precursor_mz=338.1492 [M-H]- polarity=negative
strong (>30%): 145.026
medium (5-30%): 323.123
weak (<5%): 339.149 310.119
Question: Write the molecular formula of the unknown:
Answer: C17H20F3N3O
Question: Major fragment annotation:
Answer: 323.123 C16H16F3N3O-, 145.026 C7H4F3-
Question: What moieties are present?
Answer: amide, benzene ring, pyrazole, trifluoromethyl
Question: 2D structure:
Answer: CCn1nc(C)c(C(=O)NC(C)c2ccc(C(F)(F)F)cc2)c1C
Question: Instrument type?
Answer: Bruker timsTOF Pro 2
Question: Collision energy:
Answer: 40 eV
Question: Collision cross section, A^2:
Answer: 183.9
